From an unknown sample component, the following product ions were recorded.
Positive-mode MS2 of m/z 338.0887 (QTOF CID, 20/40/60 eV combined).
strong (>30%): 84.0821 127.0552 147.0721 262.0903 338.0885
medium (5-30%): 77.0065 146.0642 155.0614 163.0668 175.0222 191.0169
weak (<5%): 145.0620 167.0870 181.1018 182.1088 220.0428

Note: [M+H]+ assumed; M = 338.0887 - 1.0073 = 337.0814 Da.
The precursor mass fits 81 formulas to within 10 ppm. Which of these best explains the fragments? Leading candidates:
C14H13F2N5OS +1.6 ppm, 100%
C11H14F3N5O2S -1.8 ppm, 98%
C16H19NO3S2 +2.3 ppm, 99%
C12H18F2N3O2PS -3.3 ppm, 98%
Coverage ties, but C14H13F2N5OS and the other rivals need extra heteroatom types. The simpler C16H19NO3S2 is right (+2.3 ppm; RDBE 8).
Reading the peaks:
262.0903 C14H16NO2S+, loss of C2H4OS
191.0169 C10H7O2S+, loss of C6H13NOS
163.0668 C6H13NO2S+, loss of C10H7OS
147.0721 C6H13NOS+, loss of C10H7O2S
146.0642 C6H12NOS+, loss of C10H8O2S
127.0552 C10H7+, loss of C6H13NO3S2
84.0821 C5H10N+, loss of C11H10O3S2
Product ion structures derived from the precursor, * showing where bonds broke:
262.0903 *N(CC(*)(C)C)S(=O)(=O)c1ccc2ccccc2c1
191.0169 *S(=O)(=O)c1ccc2ccccc2c1
147.0721 *N1CCS(=O)C(C)(C)C1
146.0642 *N1CCS(=O)C(C)(C)C1
Best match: CC1(C)CN(S(=O)(=O)c2ccc3ccccc3c2)CCS1=O [C16H19NO3S2]
Similar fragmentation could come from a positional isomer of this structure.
